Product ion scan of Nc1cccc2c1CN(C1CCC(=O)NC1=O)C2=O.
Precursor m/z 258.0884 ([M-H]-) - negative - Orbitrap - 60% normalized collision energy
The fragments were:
mz: 213.0662, int: 55 <C12H9N2O2->; mz: 212.0583, int: 26 <C12H8N2O2->; mz: 167.0609, int: 19 <C11H7N2->; mz: 159.0557, int: 88 <C9H7N2O->; mz: 147.0556, int: 17 <C8H7N2O->; mz: 145.0401, int: 59 <C8H5N2O->; mz: 132.0449, int: 26 <C8H6NO->; mz: 117.0453, int: 50 <C7H5N2->; mz: 112.0398, int: 16 <C5H6NO2->; mz: 70.0293, int: 91 <C3H4NO->; mz: 41.9981, int: 100 <CNO->
